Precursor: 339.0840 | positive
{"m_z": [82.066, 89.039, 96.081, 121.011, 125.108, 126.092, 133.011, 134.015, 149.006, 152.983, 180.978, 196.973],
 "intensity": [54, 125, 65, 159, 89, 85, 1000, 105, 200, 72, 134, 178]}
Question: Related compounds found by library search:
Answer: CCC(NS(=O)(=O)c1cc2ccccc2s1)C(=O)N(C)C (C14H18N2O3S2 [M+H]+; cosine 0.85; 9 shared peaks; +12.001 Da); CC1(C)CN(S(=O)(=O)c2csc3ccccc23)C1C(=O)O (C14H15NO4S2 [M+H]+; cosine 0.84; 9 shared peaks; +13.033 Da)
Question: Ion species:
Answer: [M+H]+
Question: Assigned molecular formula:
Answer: C15H18N2O3S2
Question: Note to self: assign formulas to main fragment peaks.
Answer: 196.973 C8H5O2S2+; 180.978 C8H5OS2+; 152.983 C7H5S2+; 133.011 C8H5S+; 126.092 C7H12NO+; 125.108 C7H13N2+; 96.081 C6H10N+; 82.066 C5H8N+
Question: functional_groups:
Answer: lactam, sulfonamide, benzene ring, thiophene
Question: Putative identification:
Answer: N-[(1-methyl-2-oxopiperidin-4-yl)methyl]-1-benzothiophene-2-sulfonamide
Question: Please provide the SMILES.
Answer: CN1CCC(CNS(=O)(=O)c2cc3ccccc3s2)CC1=O
Question: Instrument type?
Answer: Bruker timsTOF Pro 2
Question: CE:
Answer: 40 eV
Question: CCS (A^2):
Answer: 175.4
